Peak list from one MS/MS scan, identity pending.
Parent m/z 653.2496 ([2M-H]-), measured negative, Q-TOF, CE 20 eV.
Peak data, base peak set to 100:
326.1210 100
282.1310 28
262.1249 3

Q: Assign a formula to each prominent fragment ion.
326.1210 C16H18F2NO4-; 282.1310 C15H18F2NO2-
Peak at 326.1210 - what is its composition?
C16H18F2NO4-
Which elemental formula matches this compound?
C16H19F2NO4
Output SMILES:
COc1ccc(C(NC(=O)C2CCC(F)(F)CC2)C(=O)O)cc1
Compound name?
2-[(4,4-difluorocyclohexyl)formamido]-2-(4-methoxyphenyl)acetic acid
